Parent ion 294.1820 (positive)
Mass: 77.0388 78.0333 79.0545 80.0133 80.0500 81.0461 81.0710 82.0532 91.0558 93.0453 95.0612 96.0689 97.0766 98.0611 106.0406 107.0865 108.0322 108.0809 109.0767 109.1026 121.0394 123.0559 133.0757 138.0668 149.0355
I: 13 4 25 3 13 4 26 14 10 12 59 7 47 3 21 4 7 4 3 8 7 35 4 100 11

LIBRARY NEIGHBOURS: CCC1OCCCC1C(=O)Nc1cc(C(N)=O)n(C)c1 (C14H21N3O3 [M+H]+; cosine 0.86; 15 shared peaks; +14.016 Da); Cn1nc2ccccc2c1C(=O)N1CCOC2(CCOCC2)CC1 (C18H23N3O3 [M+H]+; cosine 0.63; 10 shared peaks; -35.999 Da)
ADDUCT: [M+H]+
NEUTRAL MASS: 293.1739
FORMULA: C15H23N3O3
FRAGMENTS: 138.0668 C6H8N3O+; 97.0766 C5H9N2+; 95.0612 C5H7N2+
NAME: 1-methyl-4-[2-(propan-2-yl)oxane-3-amido]-1H-pyrrole-2-carboxamide
SMILES: CC(C)C1OCCCC1C(=O)Nc1cc(C(N)=O)n(C)c1
INSTRUMENT: Bruker timsTOF Pro 2
COLLISION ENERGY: 60 eV
CCS: 176.4
